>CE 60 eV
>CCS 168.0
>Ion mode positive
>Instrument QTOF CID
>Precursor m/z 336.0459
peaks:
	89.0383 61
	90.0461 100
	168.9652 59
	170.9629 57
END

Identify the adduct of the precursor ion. [M+H]+. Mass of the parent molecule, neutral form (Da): 335.0382. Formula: C13H14BrN5O. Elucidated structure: O=C(Cn1cnnn1)N(Cc1ccccc1Br)C1CC1.
